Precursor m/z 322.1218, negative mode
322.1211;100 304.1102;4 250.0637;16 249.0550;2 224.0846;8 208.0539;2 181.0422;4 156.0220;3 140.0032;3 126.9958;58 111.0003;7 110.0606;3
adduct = [M-H]-
formula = C17H22ClNO3
precursor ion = C17H21ClNO3-
rdbe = 7
groups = carboxylic acid; tertiary amine; benzene ring; pyrrolidine; aryl chloride
smiles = O=C(O)CC1CCCN1Cc1cc(Cl)ccc1OCC1CC1
instrument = Bruker timsTOF Pro 2
collision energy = stepped 20/40/60 eV
ccs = 178.8
